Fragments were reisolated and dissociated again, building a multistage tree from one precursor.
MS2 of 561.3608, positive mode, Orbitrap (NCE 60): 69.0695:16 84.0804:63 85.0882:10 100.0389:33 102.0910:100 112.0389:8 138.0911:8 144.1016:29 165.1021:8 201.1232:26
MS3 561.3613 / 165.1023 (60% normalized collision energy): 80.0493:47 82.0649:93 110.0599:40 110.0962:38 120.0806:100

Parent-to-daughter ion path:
C25H49N6O8+, minus C16H36N4O7 gives C9H13N2O+
Which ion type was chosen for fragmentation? [M+H]+
Anyone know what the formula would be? C25H48N6O8
So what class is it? Organic acids and derivatives > Carboxylic acids and derivatives > Carboxylic acid derivatives
Biosynthetic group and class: Fatty acids > Fatty amides
Proposed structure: C(CCCCNC(=O)CCC(=O)N(O)CCCCCN)N(O)C(=O)CCC(=O)NCCCCCN(O)C(C)=O
Identify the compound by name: deferoxamine
